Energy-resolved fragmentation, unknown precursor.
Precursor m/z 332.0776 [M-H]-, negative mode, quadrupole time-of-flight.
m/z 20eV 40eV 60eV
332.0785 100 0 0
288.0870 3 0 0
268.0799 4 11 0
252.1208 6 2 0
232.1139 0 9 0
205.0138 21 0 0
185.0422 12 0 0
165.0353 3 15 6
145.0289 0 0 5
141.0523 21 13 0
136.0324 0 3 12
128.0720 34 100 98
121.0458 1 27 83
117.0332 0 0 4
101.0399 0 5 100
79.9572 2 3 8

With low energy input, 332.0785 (C14H16F2NO4S-) is the prominent product ion; with high energy input, 101.0399 (C8H5-) is.
{"fragments": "205.0138 C8H7F2O2S-; 141.0523 C8H7F2-; 128.0720 C6H10NO2-; 121.0458 C8H6F-; 101.0399 C8H5-", "formula": "C14H17F2NO4S", "smiles": "O=C(O)C1CCCCN1S(=O)(=O)Cc1ccc(C(F)F)cc1"}
